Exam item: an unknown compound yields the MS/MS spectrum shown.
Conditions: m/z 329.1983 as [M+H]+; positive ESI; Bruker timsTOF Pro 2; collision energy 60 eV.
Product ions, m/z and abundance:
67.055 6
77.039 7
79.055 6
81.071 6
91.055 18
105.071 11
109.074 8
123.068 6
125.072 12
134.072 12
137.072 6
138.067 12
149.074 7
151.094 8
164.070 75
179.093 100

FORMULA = C18H24N4O2
NAME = N-{5,6-dimethyl-4-oxo-1H,4H,5H-pyrazolo[4,3-c]pyridin-3-yl}-2-(1-ethenylcyclohexyl)acetamide
SMILES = C=CC1(CC(=O)Nc2n[nH]c3cc(C)n(C)c(=O)c23)CCCCC1
